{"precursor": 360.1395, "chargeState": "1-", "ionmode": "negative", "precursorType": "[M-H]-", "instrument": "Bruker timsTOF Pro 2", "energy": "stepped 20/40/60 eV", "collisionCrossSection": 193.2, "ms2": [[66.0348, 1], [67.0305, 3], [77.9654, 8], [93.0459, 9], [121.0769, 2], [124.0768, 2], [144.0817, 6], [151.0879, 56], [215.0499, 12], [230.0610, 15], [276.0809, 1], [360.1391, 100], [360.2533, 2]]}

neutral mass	361.1460
candidate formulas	C18H23N3O3S (+2.1 ppm), C19H16FN7 (+4.6 ppm), C10H19F4N7O3 (-4.9 ppm), C15H19N7O4 (-8.5 ppm), C16H22F3N3OS (+8.9 ppm); 78 CHNOPSFCl formulas within 10 ppm
formula	C18H23N3O3S
fragments	215.0499 C8H11N2O3S-, 151.0879 C8H11N2O-, 93.0459 C5H5N2-
smiles	Cc1ccc2c(c1)CCC2NS(=O)(=O)c1cnn(C2CCOCC2)c1
